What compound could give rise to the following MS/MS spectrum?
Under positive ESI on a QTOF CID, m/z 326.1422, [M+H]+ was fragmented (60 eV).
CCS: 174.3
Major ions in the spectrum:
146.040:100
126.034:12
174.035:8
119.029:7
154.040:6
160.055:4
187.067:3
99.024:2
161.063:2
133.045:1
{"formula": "C17H16FN5O", "smiles": "O=C(c1cnc2ccc(F)cc2c1)N1CCCC1Cn1ccnn1"}
